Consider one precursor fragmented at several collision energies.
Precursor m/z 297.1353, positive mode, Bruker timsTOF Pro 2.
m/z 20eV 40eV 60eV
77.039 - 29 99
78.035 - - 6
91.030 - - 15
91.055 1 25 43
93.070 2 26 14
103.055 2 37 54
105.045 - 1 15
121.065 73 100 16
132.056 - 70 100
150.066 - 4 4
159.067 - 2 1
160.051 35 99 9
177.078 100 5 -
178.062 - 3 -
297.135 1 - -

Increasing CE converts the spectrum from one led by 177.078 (C8H9N4O+) to one led by 132.056 (C7H6N3+).
ADDUCT: [M+H]+
FORMULA: C16H16N4O2
SMILES: CC(NC(=O)c1ccnc2c1ncn2C)c1cccc(O)c1
